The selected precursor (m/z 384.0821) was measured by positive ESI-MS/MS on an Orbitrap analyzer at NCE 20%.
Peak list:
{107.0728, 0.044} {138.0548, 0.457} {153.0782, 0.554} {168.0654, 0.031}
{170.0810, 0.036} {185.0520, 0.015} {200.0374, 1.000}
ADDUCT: [M+H]+
PRECURSOR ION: C16H16F2N3O4S+
FRAGMENTS: 200.0374 C8H10NO3S+; 153.0782 C8H11NO2+; 138.0548 C7H8NO2+; 107.0728 C7H9N+
FORMULA: C16H15F2N3O4S
RDBE: 10
SMILES: COc1ccnc(C[S+]([O-])c2nc3ccc(OC(F)F)cc3[nH]2)c1OC
NAME: pantoprazole
